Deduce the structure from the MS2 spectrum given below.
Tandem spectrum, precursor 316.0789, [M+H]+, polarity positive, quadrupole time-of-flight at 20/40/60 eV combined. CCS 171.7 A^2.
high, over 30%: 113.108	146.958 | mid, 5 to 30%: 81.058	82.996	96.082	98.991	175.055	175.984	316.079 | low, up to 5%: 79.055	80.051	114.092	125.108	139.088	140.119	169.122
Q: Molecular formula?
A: C12H17N3O3S2
Q: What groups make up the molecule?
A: sulfonamide, thiophene
Q: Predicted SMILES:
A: CC(C)CCc1noc(CNS(=O)(=O)c2cccs2)n1
